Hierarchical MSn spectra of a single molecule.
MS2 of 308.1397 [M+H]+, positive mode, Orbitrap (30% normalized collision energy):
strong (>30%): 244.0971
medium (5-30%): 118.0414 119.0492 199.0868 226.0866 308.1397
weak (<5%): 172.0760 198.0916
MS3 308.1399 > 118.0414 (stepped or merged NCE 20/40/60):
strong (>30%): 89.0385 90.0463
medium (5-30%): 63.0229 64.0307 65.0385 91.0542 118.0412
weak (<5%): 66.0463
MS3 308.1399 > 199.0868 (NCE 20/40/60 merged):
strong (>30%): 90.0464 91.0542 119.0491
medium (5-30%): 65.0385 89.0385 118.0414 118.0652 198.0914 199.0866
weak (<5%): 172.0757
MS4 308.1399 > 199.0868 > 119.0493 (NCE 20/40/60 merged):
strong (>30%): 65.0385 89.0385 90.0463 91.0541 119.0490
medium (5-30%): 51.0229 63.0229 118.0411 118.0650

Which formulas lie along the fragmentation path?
C18H18N3O2+ -(C10H12N3O)-> C8H6O+
C18H18N3O2+ -(C6H7NO)-> C12H11N2O+ -(C4H4N2)-> C8H7O+
FORMULA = C18H17N3O2
SMILES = c1cc(OCc2cccc(C(=O)N3CC(C#N)C3)c2)cnc1C
